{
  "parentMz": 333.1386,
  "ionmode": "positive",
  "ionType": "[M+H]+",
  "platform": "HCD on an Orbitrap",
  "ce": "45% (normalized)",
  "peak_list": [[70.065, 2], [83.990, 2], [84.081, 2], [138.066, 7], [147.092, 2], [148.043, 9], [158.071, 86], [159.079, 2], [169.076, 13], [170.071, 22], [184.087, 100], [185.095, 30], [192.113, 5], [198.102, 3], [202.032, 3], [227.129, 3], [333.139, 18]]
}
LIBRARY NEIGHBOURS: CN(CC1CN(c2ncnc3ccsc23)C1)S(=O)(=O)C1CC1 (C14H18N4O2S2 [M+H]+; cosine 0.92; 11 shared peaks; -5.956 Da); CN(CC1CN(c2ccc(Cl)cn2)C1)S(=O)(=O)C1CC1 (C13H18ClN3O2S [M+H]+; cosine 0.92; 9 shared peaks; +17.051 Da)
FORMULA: C16H20N4O2S
FRAGMENTS: 227.129 C13H15N4+, 185.095 C11H11N3+, 184.087 C11H10N3+, 170.071 C10H8N3+, 169.076 C11H9N2+, 158.071 C9H8N3+, 148.043 C5H10NO2S+
SMILES: CN(CC1CN(c2ncnc3ccccc23)C1)S(=O)(=O)C1CC1
NAME: N-methyl-N-{[1-(quinazolin-4-yl)azetidin-3-yl]methyl}cyclopropanesulfonamide
